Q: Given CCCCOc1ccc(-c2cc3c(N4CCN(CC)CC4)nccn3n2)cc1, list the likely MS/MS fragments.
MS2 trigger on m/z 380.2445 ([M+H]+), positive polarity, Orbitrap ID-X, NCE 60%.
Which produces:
s (>30%): m/z 309.171 [C18H21N4O+] 253.108 [C14H13N4O+] 252.100 [C14H12N4O+] 224.105 134.071
m (5-30%): m/z 335.186 [C20H23N4O+] 279.124 [C16H15N4O+] 278.116 [C16H14N4O+] 250.121 98.096 [C6H12N+] 72.080 [C4H10N+] 56.049 [C3H6N+]
w (<5%): m/z 225.113 [C13H13N4+] 107.060 44.049 [C2H6N+]
